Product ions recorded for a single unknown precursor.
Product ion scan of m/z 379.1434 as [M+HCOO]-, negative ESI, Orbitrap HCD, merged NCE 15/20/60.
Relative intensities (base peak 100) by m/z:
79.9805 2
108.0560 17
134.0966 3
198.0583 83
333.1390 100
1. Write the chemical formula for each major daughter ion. 198.0583 C9H12NO2S-; 108.0560 C5H6N3-
2. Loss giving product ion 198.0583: C8H11N3O2
3. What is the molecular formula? C16H22N4O2S
4. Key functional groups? aniline nitrogen; sulfonamide; benzene ring
5. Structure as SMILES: Cc1ccc(NCCNS(=O)(=O)c2cc(C)c(C)cc2C)nn1
